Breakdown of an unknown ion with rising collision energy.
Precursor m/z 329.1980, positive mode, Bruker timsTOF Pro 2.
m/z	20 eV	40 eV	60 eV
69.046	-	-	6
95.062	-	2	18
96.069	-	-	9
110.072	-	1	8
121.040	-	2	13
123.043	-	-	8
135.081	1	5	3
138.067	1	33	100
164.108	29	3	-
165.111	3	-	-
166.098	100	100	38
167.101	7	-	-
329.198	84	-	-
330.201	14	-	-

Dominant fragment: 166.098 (C8H12N3O+) at low energy, 138.067 (C6H8N3O+) at high energy.
Adduct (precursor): [M+H]+
Which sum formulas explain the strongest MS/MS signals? 166.098 C8H12N3O+; 164.108 C10H14NO+; 138.067 C6H8N3O+; 121.040 C6H5N2O+; 95.062 C5H7N2+
Elemental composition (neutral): C18H24N4O2
Structure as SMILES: CCn1nc(C)c(NC(=O)N2CCc3c(cccc3OC)C2)c1C
Identify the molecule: N-(1-ethyl-3,5-dimethyl-1H-pyrazol-4-yl)-5-methoxy-1,2,3,4-tetrahydroisoquinoline-2-carboxamide
